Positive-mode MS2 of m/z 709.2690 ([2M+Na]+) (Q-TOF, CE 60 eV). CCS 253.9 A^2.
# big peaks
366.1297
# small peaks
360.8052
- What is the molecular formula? C17H20F3NO3
- What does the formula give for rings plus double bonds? 7
